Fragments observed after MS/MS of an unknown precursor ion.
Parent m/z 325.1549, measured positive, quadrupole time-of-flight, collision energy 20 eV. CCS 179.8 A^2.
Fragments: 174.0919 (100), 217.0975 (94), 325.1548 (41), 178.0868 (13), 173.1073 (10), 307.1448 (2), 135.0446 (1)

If [M+H]+ is correct, the neutral compound is 325.1549 - 1.0073 = 324.1476 Da.
Formula: C19H20N2O3, +0.7 ppm, RDBE 11 (one of 44 candidates at 10 ppm).
The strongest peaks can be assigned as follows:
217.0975 C12H13N2O2+, loss of C7H8O
178.0868 C10H12NO2+, loss of C9H9NO
174.0919 C11H12NO+, loss of C8H9NO2
173.1073 C11H13N2+, loss of C8H8O3
Assigned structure O=C(NCCN1CCc2ccccc2C1=O)c1occ2c1CCC2; molecular formula C19H20N2O3.
